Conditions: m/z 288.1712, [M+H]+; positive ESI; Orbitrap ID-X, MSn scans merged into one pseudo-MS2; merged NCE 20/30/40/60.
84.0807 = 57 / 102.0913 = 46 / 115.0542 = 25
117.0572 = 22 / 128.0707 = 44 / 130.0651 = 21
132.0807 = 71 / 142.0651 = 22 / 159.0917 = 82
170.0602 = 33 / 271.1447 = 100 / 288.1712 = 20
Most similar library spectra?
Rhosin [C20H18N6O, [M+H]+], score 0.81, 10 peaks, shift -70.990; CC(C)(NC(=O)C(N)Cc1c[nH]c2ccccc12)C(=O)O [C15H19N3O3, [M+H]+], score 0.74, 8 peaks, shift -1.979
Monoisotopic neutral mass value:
287.1634
Which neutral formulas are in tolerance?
C16H21N3O2 (+1.9 ppm), C13H22FN3O3 (-2.1 ppm), C13H25ClF3N (+4.0 ppm), C11H22ClN7 (+4.9 ppm); 10 CHNOPSFCl formulas within 5 ppm
State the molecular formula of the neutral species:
C16H21N3O2
Annotate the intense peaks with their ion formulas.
271.1447 C16H19N2O2+, 170.0602 C11H8NO+, 159.0917 C10H11N2+, 132.0807 C9H10N+, 128.0707 C6H10NO2+, 115.0542 C9H7+, 102.0913 C5H12NO+, 84.0807 C5H10N+
Structure, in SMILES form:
NC(Cc1c[nH]c2ccccc12)C(=O)N1CCCC(O)C1
Name:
(2R)-2-amino-1-(3-hydroxypiperidin-1-yl)-3-(1H-indol-3-yl)propan-1-one
